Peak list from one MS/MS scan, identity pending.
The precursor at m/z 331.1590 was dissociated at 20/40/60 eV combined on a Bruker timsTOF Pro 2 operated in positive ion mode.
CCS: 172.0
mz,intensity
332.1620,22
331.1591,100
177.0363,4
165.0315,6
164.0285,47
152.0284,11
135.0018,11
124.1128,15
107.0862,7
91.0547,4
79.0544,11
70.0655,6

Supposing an [M+H]+ ion, M works out to 331.1590 - 1.0073 = 330.1517 Da.
45 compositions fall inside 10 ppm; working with C17H22N4OS (+0.9 ppm; RDBE 9).
Fragment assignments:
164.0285 C7H6N3S+, loss of C10H17NO
152.0284 C6H6N3S+, loss of C11H17NO
135.0018 C6H3N2S+, loss of C11H20N2O
124.1128 C8H14N+, loss of C9H9N3OS
79.0544 C6H7+, loss of C11H16N4OS
The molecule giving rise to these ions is CCC(=O)N1CCCC1C1CCCN1c1ncnc2ccsc12 (C17H22N4OS).
